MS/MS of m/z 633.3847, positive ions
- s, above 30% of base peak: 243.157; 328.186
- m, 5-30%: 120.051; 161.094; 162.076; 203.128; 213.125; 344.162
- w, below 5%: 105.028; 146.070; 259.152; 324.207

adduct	[2M+Na]+
neutral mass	305.1964
formula	C14H23N7O
precursor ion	C28H46N14NaO2+
fragments	328.186 C14H23N7NaO+; 259.152 C12H20N4NaO+; 243.157 C12H20N4Na+; 203.128 C9H16N4Na+; 146.070 C8H8N3+
smiles	CC(C)Cn1ncnc1CN1CCC(O)(Cn2ccnn2)C1
name	1-{[1-(2-methylpropyl)-1H-1,2,4-triazol-5-yl]methyl}-3-[(1H-1,2,3-triazol-1-yl)methyl]pyrrolidin-3-ol
instrument	Bruker timsTOF Pro 2
collision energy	60 eV
ccs	242.8
